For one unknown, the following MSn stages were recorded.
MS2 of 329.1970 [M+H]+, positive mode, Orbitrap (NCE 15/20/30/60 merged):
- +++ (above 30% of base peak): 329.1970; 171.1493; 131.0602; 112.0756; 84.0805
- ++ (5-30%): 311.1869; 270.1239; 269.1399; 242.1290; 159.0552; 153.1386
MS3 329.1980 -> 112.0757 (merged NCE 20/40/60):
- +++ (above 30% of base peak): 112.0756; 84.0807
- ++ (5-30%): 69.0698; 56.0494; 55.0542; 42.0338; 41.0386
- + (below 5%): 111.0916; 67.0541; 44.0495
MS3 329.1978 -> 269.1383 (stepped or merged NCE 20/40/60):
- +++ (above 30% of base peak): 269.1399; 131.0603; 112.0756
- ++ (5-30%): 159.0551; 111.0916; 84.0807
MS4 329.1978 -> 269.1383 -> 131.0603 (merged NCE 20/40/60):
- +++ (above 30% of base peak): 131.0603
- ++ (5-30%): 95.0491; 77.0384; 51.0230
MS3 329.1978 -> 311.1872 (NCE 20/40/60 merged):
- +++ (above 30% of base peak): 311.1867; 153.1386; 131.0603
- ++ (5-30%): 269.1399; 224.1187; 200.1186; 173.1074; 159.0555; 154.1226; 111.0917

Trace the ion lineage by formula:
C18H25N4O2+ -(C12H15N3O)-> C6H10NO+
C18H25N4O2+ -(C3H8O)-> C15H17N4O+ -(C7H10N2O)-> C8H7N2+
C18H25N4O2+ -(H2O)-> C18H23N4O+
Determine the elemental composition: C18H24N4O2. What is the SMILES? CCCNC(=O)C1CCCN(C(=O)Cc2ccc3cn[nH]c3c2)C1.
